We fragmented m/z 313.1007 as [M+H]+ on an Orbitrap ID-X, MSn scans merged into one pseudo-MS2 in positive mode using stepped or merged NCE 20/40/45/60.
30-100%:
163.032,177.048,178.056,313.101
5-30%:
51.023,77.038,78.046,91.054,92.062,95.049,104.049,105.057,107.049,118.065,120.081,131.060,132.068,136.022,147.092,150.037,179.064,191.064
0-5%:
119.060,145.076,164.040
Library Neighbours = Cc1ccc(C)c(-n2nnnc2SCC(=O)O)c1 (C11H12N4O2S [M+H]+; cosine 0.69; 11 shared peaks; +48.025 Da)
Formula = C17H16N2O2S
Fragments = 178.056 C9H10N2S+; 177.048 C9H9N2S+; 163.032 C8H7N2S+
Rdbe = 11
Smiles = c1cc(C(=O)CSc2nc3cc(C)c(C)cc3[nH]2)ccc1O
Name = 2-[(5,6-dimethyl-1H-benzimidazol-2-yl)sulfanyl]-1-(4-hydroxyphenyl)ethanone
